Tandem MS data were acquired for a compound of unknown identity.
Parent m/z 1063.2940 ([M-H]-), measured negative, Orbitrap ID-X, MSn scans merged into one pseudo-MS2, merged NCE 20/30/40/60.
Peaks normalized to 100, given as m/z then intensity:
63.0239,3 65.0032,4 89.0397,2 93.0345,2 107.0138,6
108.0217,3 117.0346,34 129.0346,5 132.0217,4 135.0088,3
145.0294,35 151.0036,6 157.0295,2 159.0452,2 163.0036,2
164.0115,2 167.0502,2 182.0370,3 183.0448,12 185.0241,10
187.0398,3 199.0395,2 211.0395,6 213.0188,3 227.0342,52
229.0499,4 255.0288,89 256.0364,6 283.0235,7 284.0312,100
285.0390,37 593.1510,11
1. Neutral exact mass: 1064.3009
2. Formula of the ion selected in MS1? C48H55O27-
3. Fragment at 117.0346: C8H5O-
4. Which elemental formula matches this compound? C48H56O27
5. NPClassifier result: Shikimates and Phenylpropanoids > Flavonoids > Flavonols
6. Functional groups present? ester; phenol; alcohol; glycoside; benzene ring
7. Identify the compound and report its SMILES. CC1OC(OC2C(Oc3c(-c4ccc(O)cc4)oc4cc(OC5OC(CO)C(O)C(OC6OC(CO)C(O)C(O)C6O)C5OC(=O)C=Cc5ccc(O)cc5)cc(O)c4c3=O)OC(CO)C(O)C2O)C(O)C(O)C1O
8. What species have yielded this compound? Allium ursinum
